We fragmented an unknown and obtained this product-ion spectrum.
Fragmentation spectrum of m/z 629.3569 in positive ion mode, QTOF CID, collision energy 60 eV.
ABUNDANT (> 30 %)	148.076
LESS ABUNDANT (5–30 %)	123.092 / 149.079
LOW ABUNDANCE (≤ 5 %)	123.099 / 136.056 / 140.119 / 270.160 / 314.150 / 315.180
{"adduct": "[2M+H]+", "formula": "C17H22N4O2", "groups": "amide; secondary amine; benzene ring; pyrazole", "smiles": "CC(C)n1ccc(CNC(=O)C2NCCOc3ccccc32)n1"}
